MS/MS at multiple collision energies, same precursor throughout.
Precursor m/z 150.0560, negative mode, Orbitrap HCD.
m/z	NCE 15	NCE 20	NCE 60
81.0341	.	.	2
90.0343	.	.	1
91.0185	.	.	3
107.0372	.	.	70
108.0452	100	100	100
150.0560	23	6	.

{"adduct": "[M-H]-", "fragments": "108.0452 C6H6NO-; 107.0372 C6H5NO-", "formula": "C8H9NO2", "class": "Anilides", "smiles": "CC(=O)Nc1ccccc1O", "name": "2-Acetamidophenol", "reported_from": "Streptomyces xanthophaeus, Huperzia serrata"}
